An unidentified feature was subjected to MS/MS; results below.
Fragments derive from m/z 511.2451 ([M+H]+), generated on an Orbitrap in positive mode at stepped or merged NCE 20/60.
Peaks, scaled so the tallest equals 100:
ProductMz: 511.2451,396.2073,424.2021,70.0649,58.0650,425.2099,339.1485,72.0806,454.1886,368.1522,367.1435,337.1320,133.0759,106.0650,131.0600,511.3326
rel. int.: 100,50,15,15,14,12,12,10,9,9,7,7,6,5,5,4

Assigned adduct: [M+H]+. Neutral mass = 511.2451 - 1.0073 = 510.2378 Da.
Considering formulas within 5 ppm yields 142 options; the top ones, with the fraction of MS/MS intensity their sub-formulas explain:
C29H30N6O3 -0.2 ppm, 95%
C20H32FN10O3P -0.4 ppm, 91%
C21H34N8O5S +1.1 ppm, 95%
C18H35FN8O6S -1.2 ppm, 92%
Result: C29H30N6O3 (-0.2 ppm, RDBE 18). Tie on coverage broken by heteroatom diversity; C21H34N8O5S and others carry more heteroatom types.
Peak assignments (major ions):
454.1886 C26H24N5O3+, loss of C3H7N
72.0806 C4H10N+, loss of C25H21N5O3
70.0649 C4H8N+, loss of C25H23N5O3
58.0650 C3H8N+, loss of C26H23N5O3
Taken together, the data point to CN1CCN(c2ccc3nc(-c4ccc5nc(-c6cccc(OCCCC(=O)O)c6)[nH]c5c4)[nH]c3c2)CC1 (C29H30N6O3).
